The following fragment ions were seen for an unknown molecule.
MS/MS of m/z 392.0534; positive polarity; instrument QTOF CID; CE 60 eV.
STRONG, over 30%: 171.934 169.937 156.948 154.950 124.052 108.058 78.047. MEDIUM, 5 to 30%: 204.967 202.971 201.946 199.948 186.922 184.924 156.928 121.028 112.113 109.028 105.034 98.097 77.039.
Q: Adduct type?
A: [M+H]+
Q: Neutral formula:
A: C15H22BrNO4S
Q: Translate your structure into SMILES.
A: COc1cc(OC)c(S(=O)(=O)N2CCC(C)C(C)C2)cc1Br
